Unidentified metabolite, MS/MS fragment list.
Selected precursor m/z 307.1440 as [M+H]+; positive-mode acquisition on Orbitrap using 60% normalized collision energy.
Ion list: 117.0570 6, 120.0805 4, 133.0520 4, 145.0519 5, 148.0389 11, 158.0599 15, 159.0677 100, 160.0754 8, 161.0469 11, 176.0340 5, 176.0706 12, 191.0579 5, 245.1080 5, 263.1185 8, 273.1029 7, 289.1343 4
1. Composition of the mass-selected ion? C19H19N2O2+
2. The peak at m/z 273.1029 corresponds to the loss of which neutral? CH6O
3. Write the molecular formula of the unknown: C19H18N2O2
4. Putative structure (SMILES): CCc1ccccc1NC(=O)c1ccnc2ccc(OC)cc12
